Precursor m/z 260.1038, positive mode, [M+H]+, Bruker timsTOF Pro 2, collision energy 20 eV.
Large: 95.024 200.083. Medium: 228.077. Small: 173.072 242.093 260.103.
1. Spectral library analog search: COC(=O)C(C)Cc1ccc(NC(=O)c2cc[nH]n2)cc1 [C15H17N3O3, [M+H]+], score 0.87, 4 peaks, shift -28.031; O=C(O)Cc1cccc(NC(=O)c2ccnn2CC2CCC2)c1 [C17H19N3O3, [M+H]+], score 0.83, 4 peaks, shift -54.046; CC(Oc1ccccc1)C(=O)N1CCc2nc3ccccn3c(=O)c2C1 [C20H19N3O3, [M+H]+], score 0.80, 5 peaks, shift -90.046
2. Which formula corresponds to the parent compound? C13H13N3O3
3. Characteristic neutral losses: CH4O (methanol) to 228.077
4. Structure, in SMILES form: COC(=O)Cc1cccc(NC(=O)c2cc[nH]n2)c1
